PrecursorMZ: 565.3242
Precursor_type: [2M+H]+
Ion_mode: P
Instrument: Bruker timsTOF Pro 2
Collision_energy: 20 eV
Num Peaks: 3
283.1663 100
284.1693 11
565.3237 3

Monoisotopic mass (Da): 282.1580
State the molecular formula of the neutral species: C14H22N2O4
Fragment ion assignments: 283.1663 C14H23N2O4+
